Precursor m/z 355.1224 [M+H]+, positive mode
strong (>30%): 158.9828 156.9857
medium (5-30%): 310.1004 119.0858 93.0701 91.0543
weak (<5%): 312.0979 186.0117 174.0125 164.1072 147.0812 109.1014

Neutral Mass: 354.1146
Formula: C17H20ClFN2O3
Fragments: 310.1004 C16H18ClFNO2+; 156.9857 C7H3ClFO+; 119.0858 C9H11+; 93.0701 C7H9+; 91.0543 C7H7+
Neutral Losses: CH3NO (formamide (or NH3 + CO)) to 310.1004
Groups: amide, benzene ring, piperidine, aryl fluoride, aryl chloride
Smiles: NC(=O)C1CCC(C2CCN(C(=O)c3c(F)cccc3Cl)CC2)O1
Name: (2R,5S)-5-[1-(2-chloro-6-fluorobenzoyl)piperidin-4-yl]oxolane-2-carboxamide
Instrument: Bruker timsTOF Pro 2
Collision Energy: 40 eV
Ccs: 170.3
